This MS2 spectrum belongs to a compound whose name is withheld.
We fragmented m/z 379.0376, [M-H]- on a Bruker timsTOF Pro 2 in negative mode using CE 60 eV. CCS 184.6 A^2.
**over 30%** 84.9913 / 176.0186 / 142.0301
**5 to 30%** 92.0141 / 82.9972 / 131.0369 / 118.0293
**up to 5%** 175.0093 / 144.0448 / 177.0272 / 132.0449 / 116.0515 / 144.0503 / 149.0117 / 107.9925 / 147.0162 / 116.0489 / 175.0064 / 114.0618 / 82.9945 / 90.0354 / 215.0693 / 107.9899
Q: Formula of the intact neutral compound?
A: C17H11F3N2O3S
Q: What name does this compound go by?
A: 2-oxo-6-(thiophen-2-yl)-N-[3-(trifluoromethoxy)phenyl]-1,2-dihydropyridine-3-carboxamide
Q: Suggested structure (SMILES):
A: c1(C(=O)Nc2cccc(OC(F)(F)F)c2)ccc(-c2cccs2)[nH]c1=O
